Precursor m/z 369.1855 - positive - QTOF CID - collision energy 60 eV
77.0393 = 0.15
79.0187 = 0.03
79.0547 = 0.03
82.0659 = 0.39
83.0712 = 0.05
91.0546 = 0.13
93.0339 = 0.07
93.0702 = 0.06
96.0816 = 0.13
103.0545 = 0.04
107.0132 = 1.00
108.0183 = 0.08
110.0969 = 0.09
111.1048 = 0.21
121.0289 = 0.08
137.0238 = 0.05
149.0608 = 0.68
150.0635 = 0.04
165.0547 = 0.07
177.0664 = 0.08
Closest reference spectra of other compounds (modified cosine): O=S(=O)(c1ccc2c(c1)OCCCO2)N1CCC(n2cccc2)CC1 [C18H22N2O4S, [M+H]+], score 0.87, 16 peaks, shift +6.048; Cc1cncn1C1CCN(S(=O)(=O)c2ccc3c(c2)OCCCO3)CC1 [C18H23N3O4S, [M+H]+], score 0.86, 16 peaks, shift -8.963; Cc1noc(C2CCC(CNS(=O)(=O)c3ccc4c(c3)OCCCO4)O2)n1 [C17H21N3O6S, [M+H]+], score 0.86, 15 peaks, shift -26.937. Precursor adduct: [M+H]+. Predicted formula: C18H28N2O4S. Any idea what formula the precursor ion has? C18H29N2O4S+. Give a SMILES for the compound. CN(C)CCC1CCN(S(=O)(=O)c2ccc3c(c2)OCCCO3)CC1.
